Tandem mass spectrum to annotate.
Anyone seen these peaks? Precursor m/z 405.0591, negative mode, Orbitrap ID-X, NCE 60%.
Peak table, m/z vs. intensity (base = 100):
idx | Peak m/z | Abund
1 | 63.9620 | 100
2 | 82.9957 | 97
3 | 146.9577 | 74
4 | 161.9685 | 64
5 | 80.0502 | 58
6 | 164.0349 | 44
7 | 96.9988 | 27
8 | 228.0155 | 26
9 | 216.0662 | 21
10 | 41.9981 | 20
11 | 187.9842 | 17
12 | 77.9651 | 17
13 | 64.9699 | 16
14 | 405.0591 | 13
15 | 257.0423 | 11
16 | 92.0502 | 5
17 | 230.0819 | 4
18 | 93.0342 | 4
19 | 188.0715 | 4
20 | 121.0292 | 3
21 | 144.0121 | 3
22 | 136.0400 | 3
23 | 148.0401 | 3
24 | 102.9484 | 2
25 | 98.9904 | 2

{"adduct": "[M-H]-", "neutral_mass": "406.0657", "precursor_ion": "C18H17N2O5S2-", "fragments": "146.9577 C4H3O2S2-, 82.9957 C4H3S-, 63.9620 O2S-", "formula": "C18H18N2O5S2", "smiles": "O=C(c1ccc2c(c1)OCO2)N1CC2CC1CC2NS(=O)(=O)c1cccs1"}
